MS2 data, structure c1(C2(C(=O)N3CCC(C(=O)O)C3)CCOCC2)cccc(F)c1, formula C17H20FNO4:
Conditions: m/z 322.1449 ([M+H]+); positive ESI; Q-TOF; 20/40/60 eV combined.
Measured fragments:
98.061		0.03 C5H8NO+
103.055		0.04
109.046		0.52 C7H6F+
116.071		0.06 C5H10NO2+
121.046		0.07 C8H6F+
123.061		0.11 C8H8F+
129.070		0.03 C10H9+
133.045		0.04 C9H6F+
134.054		0.05 C9H7F+
135.061		0.16 C9H8F+
146.053		0.14 C10H7F+
149.077		0.39 C10H10F+
151.092		0.02 C10H12F+
161.077		0.20 C11H10F+
179.087		1.00 C11H12FO+
322.145		0.35 C17H21FNO4+
